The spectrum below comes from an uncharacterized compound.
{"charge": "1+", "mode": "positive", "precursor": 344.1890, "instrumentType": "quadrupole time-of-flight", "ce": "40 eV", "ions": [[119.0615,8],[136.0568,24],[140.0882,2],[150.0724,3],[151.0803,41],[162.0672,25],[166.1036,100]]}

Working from [M+H]+: M = 344.1890 - 1.0073 = 343.1817 Da.
Mass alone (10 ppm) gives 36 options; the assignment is C18H22FN5O, error +2.6 ppm, RDBE 10.
Fragment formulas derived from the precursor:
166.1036 C10H13FN+, loss of C8H10N4O
162.0672 C8H8N3O+, loss of C10H15FN2
151.0803 C9H10FN+, loss of C9H13N4O
136.0568 C8H7FN+, loss of C10H16N4O
Assigned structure CC(NC(=O)N1CCc2nccnc2C1)c1cc(F)ccc1N(C)C; molecular formula C18H22FN5O.
